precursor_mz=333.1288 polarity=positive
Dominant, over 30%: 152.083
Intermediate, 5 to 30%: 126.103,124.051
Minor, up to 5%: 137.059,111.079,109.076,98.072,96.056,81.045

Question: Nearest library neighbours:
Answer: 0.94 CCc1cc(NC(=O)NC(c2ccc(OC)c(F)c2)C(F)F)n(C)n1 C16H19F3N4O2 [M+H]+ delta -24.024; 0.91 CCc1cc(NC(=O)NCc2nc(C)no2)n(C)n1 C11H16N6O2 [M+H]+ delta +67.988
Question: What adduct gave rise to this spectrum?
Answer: [M+H]+
Question: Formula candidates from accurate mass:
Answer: C12H15F3N6O2 (+2.0 ppm), C10H21FN2O9 (-4.8 ppm), C11H25O9P (-6.3 ppm), C11H21N6O2PS (+9.3 ppm); 73 CHNOPSFCl formulas within 10 ppm
Question: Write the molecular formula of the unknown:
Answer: C12H15F3N6O2
Question: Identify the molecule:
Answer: 3-(3-ethyl-1-methyl-1H-pyrazol-5-yl)-1-{1-[3-(trifluoromethyl)-1,2,4-oxadiazol-5-yl]ethyl}urea
Question: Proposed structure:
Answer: CCc1cc(NC(=O)NC(C)c2nc(C(F)(F)F)no2)n(C)n1
Question: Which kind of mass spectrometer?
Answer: Bruker timsTOF Pro 2
Question: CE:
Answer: 40 eV
